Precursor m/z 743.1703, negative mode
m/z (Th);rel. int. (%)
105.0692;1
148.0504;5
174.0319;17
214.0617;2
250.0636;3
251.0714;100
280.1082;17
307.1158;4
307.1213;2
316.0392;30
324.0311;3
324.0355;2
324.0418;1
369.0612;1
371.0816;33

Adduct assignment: [2M-H]-. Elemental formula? C17H16N4O4S. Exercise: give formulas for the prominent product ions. 174.0319 C8H4N3O2-; 148.0504 C7H6N3O-. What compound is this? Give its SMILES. c1(C(=O)Nc2ccc3[nH]c(=O)[nH]c3c2)cccc(S(=O)(=O)NC2CC2)c1. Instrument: Bruker timsTOF Pro 2. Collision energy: 60 eV. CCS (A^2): 263.5.
